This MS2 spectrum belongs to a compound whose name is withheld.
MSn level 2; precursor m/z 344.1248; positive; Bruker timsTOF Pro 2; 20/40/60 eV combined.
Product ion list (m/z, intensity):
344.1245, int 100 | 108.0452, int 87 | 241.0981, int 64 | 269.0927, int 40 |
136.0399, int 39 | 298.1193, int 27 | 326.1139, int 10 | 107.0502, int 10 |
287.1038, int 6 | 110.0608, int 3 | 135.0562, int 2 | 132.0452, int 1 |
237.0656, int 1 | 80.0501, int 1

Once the [M+H]+ adduct is accounted for, M = 344.1248 - 1.0073 = 343.1175 Da.
Mass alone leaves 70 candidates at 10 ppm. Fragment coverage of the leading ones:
C10H17N9O3S 0.0 ppm, 100%
C10H14F5N7O -1.4 ppm, 100%
C17H17N3O5 +2.0 ppm, 100%
C15H22NO6P -2.8 ppm, 100%
C16H22ClNO5 -3.3 ppm, 100%
Rather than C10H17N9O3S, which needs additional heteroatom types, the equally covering C17H17N3O5 is selected (+2.0 ppm, RDBE 11).
Identify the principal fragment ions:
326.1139 C17H16N3O4+, loss of water (H2O)
298.1193 C16H16N3O3+, loss of formic acid (or H2O + CO) (CH2O2)
269.0927 C15H13N2O3+, loss of glycine (C2H5NO2)
241.0981 C14H13N2O2+, loss of C3H5NO3
136.0399 C7H6NO2+, loss of C10H12N2O3
110.0608 C6H8NO+, loss of C11H10N2O4
108.0452 C6H6NO+, loss of C11H12N2O4
Likely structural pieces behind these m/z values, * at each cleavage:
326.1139 *C(=O)CNC(=O)Cc1ccc(NC(=O)c2cccc(=O)n2C)cc1
298.1193 *CNC(=O)Cc1ccc(NC(=O)c2cccc(=O)n2C)cc1
269.0927 *C(=O)Cc1ccc(NC(=O)c2cccc(=O)n2C)cc1
241.0981 *Cc1ccc(NC(=O)c2cccc(=O)n2C)cc1
It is 2-{2-[4-(1-methyl-6-oxo-1,6-dihydropyridine-2-amido)phenyl]acetamido}acetic acid, C17H17N3O5; SMILES string Cn1c(C(=O)Nc2ccc(CC(=O)NCC(=O)O)cc2)cccc1=O.
